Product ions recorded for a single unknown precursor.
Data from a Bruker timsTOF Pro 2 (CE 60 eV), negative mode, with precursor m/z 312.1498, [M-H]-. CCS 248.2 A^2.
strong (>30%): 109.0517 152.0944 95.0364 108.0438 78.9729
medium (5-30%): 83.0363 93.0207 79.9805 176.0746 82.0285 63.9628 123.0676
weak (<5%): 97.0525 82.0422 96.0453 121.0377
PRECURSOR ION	C13H22N5O2S-
FRAGMENTS	152.0944 C6H10N5-; 109.0517 C4H5N4-; 95.0364 C3H3N4-
FORMULA	C13H23N5O2S
RDBE	5
GROUPS	aniline nitrogen; sulfonamide; piperazine
SMILES	C1CCCCC1CS(=O)(=O)N1CCN(c2nc[nH]n2)CC1
